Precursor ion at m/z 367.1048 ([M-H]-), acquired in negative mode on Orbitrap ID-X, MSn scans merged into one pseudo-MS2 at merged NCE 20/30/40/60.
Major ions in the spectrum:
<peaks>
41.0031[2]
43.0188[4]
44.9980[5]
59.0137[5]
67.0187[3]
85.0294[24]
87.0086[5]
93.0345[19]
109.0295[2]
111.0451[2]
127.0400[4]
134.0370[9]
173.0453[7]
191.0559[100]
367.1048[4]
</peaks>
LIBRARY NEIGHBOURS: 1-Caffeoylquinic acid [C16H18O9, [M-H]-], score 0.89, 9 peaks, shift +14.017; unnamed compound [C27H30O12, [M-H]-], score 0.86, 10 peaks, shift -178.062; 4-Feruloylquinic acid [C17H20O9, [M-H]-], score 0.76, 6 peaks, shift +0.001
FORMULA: C17H20O9
NEUTRAL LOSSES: C10H8O3 (a feruloyl unit) to 191.0559
DIAGNOSTIC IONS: 191.0559 = quinate; 59.0137 = acetate or sugar cross-ring ion
CLASS: Organic oxygen compounds > Organooxygen compounds > Alcohols and polyols
NP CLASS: Shikimates and Phenylpropanoids > Phenylpropanoids (C6-C3) > Cinnamic acids and derivatives
SMILES: COc1cc(C=CC(=O)OC2CC(O)(C(=O)O)CC(O)C2O)ccc1O
NAME: 3-Feruloylquinic acid
REPORTED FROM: Coffea canephora, Artemisia annua, Prunus cerasus, among others
